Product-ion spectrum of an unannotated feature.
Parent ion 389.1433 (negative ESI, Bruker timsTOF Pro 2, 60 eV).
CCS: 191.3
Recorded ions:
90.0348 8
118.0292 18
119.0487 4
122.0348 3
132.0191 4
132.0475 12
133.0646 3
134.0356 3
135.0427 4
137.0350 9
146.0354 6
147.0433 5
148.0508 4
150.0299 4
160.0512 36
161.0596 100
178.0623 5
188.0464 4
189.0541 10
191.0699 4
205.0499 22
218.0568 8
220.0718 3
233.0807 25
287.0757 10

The [M-H]- assignment implies a neutral mass of 389.1433 + 1.0073 = 390.1506 Da.
There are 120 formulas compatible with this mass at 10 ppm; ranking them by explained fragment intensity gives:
C19H20F2N4O3 +0.6 ppm, 100%
C12H20F2N10OS -1.2 ppm, 100%
C16H21F3N4O4 -2.3 ppm, 100%
Spectrum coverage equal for C19H20F2N4O3 and C16H21F3N4O4. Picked C19H20F2N4O3, +0.6 ppm, RDBE 11.
Explaining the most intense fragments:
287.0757 C14H9F2N4O-, loss of C5H10O2
218.0568 C10H8N3O3-, loss of C9H11F2N
178.0623 C8H8N3O2-, loss of C11H11F2NO
160.0512 C8H6N3O-, loss of C11H13F2NO2
146.0354 C7H4N3O-, loss of C12H15F2NO2
Suggested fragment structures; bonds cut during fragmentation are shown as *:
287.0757 *c1c(C)nn2c(=O)cc(CN(*)c3ccc(F)c(F)c3)[nH]c12
218.0568 *c1cc(=O)n2nc(C)c(C(=O)OCC)c2[nH]1
178.0623 *C(=O)c1c(C)nn2c(=O)cc(*)[nH]c12
160.0512 *Cc1cc(=O)n2nc(C)c(*)c2[nH]1
Annotation: CCOC(=O)c1c(C)nn2c(=O)cc(CN(CC)c3ccc(F)c(F)c3)[nH]c12, C19H20F2N4O3
